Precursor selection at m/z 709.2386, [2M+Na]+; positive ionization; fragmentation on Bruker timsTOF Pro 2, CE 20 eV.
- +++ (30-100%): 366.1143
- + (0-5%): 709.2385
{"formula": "C19H21NO3S", "fragments": "366.1143 C19H21NNaO3S+"}
